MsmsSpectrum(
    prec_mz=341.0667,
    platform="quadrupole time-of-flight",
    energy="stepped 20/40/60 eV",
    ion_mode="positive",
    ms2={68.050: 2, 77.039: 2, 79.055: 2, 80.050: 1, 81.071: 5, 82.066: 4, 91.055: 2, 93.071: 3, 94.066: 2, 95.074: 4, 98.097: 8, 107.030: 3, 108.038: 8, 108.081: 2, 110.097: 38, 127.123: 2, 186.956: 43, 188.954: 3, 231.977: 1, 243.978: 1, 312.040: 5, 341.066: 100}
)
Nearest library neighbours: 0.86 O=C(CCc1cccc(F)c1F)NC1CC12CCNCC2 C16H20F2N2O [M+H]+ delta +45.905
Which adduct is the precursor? [M+H]+
MONOISOTOPIC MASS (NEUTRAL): 340.0587
Molecular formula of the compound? C15H18BrFN2O
Note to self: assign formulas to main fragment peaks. 186.956 C7H5BrF+, 110.097 C7H12N+, 98.097 C6H12N+
Substructure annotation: amide; secondary amine; benzene ring; piperidine; aryl fluoride; aryl bromide
Suggested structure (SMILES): O=C(Cc1cc(F)ccc1Br)NC1CC12CCNCC2
What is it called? N-{6-azaspiro[2.5]octan-1-yl}-2-(2-bromo-5-fluorophenyl)acetamide
